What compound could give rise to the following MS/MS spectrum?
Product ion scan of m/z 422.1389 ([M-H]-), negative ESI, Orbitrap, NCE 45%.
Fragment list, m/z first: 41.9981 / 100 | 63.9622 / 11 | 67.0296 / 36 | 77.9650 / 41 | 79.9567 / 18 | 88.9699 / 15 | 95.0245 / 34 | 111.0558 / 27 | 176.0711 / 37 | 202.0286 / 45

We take [M-H]-, so the intact neutral weighs 422.1389 + 1.0073 = 423.1462 Da.
Searched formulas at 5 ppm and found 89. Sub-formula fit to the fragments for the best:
C17H27F2N3O3S2 0.0 ppm, 100%
C19H25N3O6S -0.5 ppm, 100%
C11H27ClFN7O5S -1.2 ppm, 91%
C14H26ClN7O4S +1.5 ppm, 100%
C13H26N7O5PS +1.9 ppm, 88%
Equal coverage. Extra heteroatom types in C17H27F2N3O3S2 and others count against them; C19H25N3O6S stands (-0.5 ppm, RDBE 9).
Fragments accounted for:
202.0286 C6H8N3O3S-, loss of C13H16O3
176.0711 C10H10NO2-, loss of C9H14N2O4S
77.9650 NO2S-, loss of C19H24N2O4
67.0296 C3H3N2-, loss of C16H21NO6S
41.9981 CNO-, loss of C18H24N2O5S; cyanate
Confirmed: CCCOc1ccc(C(=O)NS(=O)(=O)c2cnn3c2OCCC3)c(OCCC)c1 (C19H25N3O6S).
